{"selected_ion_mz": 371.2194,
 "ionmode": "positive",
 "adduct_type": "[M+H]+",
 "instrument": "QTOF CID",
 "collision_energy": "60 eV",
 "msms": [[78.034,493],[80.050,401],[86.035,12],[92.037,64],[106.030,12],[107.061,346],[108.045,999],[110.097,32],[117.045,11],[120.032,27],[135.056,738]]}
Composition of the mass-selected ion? C19H27N6O2+
Can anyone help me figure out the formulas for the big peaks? 135.056 C7H7N2O+; 108.045 C6H6NO+; 107.061 C6H7N2+; 80.050 C5H6N+; 78.034 C5H4N+
Give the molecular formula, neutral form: C19H26N6O2
Present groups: amide; pyridine; pyrrolidine
Best-matching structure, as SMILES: CNc1ncccc1C(=O)N1CCC(C2CC2)C1c1n[nH]c(=O)n1C(C)C
